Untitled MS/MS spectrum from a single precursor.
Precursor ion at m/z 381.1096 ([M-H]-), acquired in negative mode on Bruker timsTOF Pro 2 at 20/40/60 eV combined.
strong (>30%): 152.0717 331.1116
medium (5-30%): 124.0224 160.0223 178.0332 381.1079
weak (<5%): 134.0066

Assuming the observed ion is [M-H]-, M is 381.1096 + 1.0073 = 382.1169 Da.
Elemental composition C18H20F2N2O3S (+1.6 ppm, RDBE 9), picked from 150 formulas within 10 ppm.
Fragment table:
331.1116 C17H19N2O3S-, loss of CF2
178.0332 C9H8NOS-, loss of C9H11F2NO2
160.0223 C9H6NS-, loss of C9H13F2NO3
152.0717 C8H10NO2-, loss of C10H9F2NOS
124.0224 C6H6NS-, loss of C12H13F2NO3
Observed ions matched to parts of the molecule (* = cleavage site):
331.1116 *Sc1ccccc1NC(=O)CCN1C(=O)C2CCCCC2C1=O
178.0332 *CCC(=O)Nc1ccccc1S*
152.0717 *N1C(=O)C2CCCCC2C1=O
124.0224 *Nc1ccccc1S*
Candidate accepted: C(=O)(CCN1C(=O)C2CCCCC2C1=O)Nc1ccccc1SC(F)F, C18H20F2N2O3S.
